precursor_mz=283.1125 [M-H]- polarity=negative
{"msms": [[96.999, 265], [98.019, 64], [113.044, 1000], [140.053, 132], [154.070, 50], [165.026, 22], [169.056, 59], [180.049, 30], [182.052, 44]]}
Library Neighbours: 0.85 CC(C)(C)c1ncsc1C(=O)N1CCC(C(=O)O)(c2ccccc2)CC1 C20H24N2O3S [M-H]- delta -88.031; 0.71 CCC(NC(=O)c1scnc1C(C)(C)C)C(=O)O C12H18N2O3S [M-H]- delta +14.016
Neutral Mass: 284.1195
Formula: C13H20N2O3S
Fragments: 182.052 C8H10N2OS-; 180.049 C9H10NOS-; 169.056 C8H11NOS-; 140.053 C7H10NS-
Smiles: c1nc(C(C)(C)C)c(C(=O)N(CCC)CC(=O)O)s1
Instrument: Bruker timsTOF Pro 2
Collision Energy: 40 eV
Ccs: 173.0
